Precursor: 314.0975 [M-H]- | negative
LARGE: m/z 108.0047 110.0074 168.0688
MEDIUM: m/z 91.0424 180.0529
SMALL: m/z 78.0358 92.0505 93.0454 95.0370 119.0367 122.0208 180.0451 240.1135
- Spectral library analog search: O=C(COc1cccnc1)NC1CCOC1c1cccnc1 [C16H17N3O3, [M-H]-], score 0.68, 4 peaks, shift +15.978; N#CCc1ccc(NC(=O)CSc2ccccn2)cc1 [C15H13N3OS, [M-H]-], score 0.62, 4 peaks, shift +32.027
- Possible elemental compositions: C16H17N3O2S (+2.0 ppm), C12H17N3O7 (-5.9 ppm), C9H18FN3O8 (-9.6 ppm); 48 CHNOPSFCl formulas within 10 ppm
- Write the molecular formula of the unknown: C16H17N3O2S
- Resolved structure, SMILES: c1cc(C(=O)N(C)C)ccc1NC(=O)CSc1ccccn1
- What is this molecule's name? N,N-dimethyl-4-[2-(pyridin-2-ylsulfanyl)acetamido]benzamide
- Instrument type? Bruker timsTOF Pro 2
- Which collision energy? 60 eV
- CCS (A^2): 182.6
